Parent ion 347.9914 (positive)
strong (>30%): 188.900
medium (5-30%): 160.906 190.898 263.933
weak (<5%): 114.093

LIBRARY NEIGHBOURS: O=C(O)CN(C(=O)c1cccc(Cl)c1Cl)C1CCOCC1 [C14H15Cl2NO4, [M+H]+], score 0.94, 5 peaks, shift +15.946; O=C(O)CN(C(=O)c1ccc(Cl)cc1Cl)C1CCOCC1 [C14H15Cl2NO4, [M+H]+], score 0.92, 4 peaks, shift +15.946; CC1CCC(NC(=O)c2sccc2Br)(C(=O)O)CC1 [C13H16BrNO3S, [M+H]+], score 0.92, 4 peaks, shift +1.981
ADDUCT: [M+H]+
FORMULA: C12H14BrNO4S
SMILES: O=C(O)CN(C(=O)c1sccc1Br)C1CCOCC1
INSTRUMENT: Bruker timsTOF Pro 2
COLLISION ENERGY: stepped 20/40/60 eV
